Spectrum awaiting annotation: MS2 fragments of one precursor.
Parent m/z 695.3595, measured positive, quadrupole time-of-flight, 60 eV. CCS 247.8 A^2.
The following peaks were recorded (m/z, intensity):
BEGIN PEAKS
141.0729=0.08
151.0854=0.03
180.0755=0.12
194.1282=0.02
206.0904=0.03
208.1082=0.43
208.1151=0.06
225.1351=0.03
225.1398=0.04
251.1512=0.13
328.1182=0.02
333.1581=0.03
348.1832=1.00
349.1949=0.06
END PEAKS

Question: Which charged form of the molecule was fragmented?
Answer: [2M+H]+
Question: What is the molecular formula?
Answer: C17H22FN5O2
Question: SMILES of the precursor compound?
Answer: CC(NC1CCN(c2cc(=O)n(C)c(=O)n2C)C1)c1ccncc1F
